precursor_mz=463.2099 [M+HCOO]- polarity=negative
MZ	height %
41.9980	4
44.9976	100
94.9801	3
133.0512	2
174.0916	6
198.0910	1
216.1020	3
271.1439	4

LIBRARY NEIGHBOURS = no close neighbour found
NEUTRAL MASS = 418.2117
FORMULA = C23H26N6O2
DIAGNOSTIC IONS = 41.9980 = cyanate
SMILES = C1CCN(c2cc(C(=O)NC3CCN(c4nnc5ccccn45)CC3)ccc2C)C1=O
NAME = 4-METHYL-3-(2-OXOPYRROLIDIN-1-YL)-N-(1-{[1,2,4]TRIAZOLO[4,3-A]PYRIDIN-3-YL}PIPERIDIN-4-YL)BENZAMIDE
INSTRUMENT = Orbitrap ID-X
COLLISION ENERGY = NCE 60%
